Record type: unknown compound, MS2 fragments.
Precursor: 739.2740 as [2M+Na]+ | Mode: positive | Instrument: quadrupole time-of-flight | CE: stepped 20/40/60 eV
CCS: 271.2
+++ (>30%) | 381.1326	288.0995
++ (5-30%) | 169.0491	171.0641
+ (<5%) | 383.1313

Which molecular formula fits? C21H18N4O2
Resolved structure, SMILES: O=C(NCc1nnc2ccccn12)C(Oc1ccccc1)c1ccccc1
